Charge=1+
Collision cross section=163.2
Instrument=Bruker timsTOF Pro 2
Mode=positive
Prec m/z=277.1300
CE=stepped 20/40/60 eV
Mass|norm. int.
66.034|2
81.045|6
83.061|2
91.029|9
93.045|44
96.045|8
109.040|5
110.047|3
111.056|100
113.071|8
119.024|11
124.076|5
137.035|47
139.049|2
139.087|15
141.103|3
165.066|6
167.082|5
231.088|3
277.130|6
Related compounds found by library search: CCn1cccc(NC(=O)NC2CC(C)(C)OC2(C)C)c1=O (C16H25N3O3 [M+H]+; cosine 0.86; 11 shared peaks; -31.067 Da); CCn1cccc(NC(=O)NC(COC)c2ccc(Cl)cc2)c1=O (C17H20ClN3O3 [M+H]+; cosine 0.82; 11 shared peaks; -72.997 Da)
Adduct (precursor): [M+H]+
Neutral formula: C13H16N4O3
rdbe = 8
Notes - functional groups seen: urea; pyridine
Give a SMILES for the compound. CCOc1ncccc1NC(=O)NCc1cc(C)no1
